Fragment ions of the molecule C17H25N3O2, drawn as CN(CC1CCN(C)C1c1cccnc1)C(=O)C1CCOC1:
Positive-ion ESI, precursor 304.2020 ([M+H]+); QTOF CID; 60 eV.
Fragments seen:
{"moz": [69.032,80.050,84.081,94.065,96.081,117.057,118.065,132.081],
 "intensity": [0.07,0.28,0.06,0.06,1.00,0.23,0.12,0.08],
 "assignment": ["C4H5O+","C5H6N+","C5H10N+","C6H8N+","C6H10N+","C8H7N+","C8H8N+","C9H10N+"]}
CCS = 168.3
